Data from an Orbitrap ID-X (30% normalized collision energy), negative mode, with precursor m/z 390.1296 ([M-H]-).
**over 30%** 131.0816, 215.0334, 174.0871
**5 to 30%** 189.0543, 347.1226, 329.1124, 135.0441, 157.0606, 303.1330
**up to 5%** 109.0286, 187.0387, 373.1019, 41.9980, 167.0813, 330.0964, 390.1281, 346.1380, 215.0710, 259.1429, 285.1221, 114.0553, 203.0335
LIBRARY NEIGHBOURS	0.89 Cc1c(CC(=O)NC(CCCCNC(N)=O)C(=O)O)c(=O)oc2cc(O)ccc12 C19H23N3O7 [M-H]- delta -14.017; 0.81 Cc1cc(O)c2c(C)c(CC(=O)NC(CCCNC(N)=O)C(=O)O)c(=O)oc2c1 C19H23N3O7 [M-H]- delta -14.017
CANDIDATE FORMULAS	C19H20ClF2N5 (-1.7 ppm), C17H24F2NO5P (+2.2 ppm), C18H21N3O7 (-2.7 ppm); 60 CHNOPSFCl formulas within 5 ppm
FORMULA	C18H21N3O7
FRAGMENTS	347.1226 C17H19N2O6-, 329.1124 C17H17N2O5-, 174.0871 C6H12N3O3-, 135.0441 C8H7O2-, 131.0816 C5H11N2O2-
NEUTRAL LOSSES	CHNO (isocyanic acid) to 347.1226
DIAGNOSTIC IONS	41.9980 = cyanate
CLASS	Organic acids and derivatives > Carboxylic acids and derivatives > Amino acids, peptides, and analogues
GROUPS	carboxylic acid; amide; phenol; urea; benzene ring
SMILES	Cc1c(CC(=O)NC(CCCNC(N)=O)C(=O)O)c(=O)oc2cc(O)ccc12
NAME	EiM07-20341
